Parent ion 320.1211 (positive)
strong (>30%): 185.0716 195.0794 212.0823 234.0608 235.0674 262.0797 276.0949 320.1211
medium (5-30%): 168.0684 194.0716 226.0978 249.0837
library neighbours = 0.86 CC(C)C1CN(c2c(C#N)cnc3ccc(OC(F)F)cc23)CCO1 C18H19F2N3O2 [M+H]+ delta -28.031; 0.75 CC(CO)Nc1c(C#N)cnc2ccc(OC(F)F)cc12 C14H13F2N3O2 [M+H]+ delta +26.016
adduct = [M+H]+
candidate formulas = C16H15F2N3O2 (+1.9 ppm), C15H20ClF2NO2 (-3.9 ppm), C11H18FN5O3S (+7.5 ppm), C15H17N3O5 (-9.4 ppm); 49 CHNOPSFCl formulas within 10 ppm
formula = C16H15F2N3O2
fragments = 276.0949 C14H12F2N3O+, 262.0797 C13H10F2N3O+, 235.0674 C12H9F2N2O+, 234.0608 C12H8F2N2O+, 212.0823 C12H10N3O+
groups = nitrile; benzene ring; pyridine; morpholine
smiles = CC1CN(c2c(C#N)cnc3ccc(OC(F)F)cc23)CCO1
instrument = Bruker timsTOF Pro 2
collision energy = 40 eV
ccs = 168.8
